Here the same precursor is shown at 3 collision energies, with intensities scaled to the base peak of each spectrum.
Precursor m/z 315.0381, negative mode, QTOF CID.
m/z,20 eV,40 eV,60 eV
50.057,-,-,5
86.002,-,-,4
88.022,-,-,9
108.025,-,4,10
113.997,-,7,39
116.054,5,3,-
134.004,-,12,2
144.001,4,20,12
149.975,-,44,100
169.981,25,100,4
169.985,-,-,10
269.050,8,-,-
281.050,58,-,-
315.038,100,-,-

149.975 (C7HClNO-) becomes the base peak at high energy, while 315.038 (C13H13ClFN2O2S-) holds that role at low energy.
ADDUCT: [M-H]-
FRAGMENTS: 281.050 C13H11ClFN2O2-; 149.975 C7HClNO-; 144.001 C6H4ClFN-; 134.004 C7HFNO-
FORMULA: C13H14ClFN2O2S
SMILES: CN(C(=O)C(=O)Nc1ccc(F)cc1Cl)C1CCSC1
NAME: N'-(2-chloro-4-fluorophenyl)-N-methyl-N-(thiolan-3-yl)ethanediamide
